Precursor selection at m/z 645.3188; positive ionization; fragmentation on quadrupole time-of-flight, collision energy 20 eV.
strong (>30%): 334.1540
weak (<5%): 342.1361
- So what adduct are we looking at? [2M+Na]+
- What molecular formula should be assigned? C18H21N3O2
- Determine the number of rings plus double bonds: 10
